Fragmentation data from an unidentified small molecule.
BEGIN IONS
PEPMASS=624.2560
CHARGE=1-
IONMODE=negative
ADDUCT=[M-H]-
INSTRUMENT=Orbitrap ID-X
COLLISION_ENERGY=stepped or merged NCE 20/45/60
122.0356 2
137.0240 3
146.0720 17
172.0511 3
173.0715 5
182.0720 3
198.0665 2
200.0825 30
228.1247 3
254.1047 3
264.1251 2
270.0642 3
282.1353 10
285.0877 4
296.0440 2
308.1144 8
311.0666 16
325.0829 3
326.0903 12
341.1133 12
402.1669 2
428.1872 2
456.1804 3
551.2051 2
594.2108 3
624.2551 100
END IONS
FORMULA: C33H35N7O6
SMILES: N(C(=O)c1cc(OC)c(OC)c(OC)c1)c1ccc(C)c(NC(=O)c2cnc(Nc3ccc(C)c(NC(=O)C=C)c3)nc2NC)c1
NAME: CHMFL-BMX-078
